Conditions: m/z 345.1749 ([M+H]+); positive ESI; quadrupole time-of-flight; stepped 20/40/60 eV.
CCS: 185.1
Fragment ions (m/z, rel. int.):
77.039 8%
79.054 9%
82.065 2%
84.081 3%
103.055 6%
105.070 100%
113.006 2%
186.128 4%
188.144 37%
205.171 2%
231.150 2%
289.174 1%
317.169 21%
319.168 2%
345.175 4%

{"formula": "C18H24N4OS", "groups": "amide; tertiary amine; benzene ring; piperidine", "smiles": "c1ccc(C)cc1CN1CCC(NC(=O)c2snnc2CC)CC1"}
